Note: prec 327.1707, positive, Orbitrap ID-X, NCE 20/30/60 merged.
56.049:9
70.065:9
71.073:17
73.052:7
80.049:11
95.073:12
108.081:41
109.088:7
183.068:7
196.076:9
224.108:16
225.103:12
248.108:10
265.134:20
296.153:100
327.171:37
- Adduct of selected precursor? [M+H]+
- Suggest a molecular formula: C19H22N2O3
- Assign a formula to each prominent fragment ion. 296.153 C18H20N2O2+, 265.134 C17H17N2O+, 248.108 C17H14NO+, 224.108 C15H14NO+, 108.081 C7H10N+, 95.073 C6H9N+, 80.049 C5H6N+, 71.073 C4H9N+
- What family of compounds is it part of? Organoheterocyclic compounds / Indoles and derivatives
- Inferred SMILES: CCC1=NC2CC3(C(=O)N(OC)c4ccccc43)C3CC1C2CO3
- Exam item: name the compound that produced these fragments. Humantenmine
- Which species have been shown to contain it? Gelsemium elegans, Gelsemium sempervirens
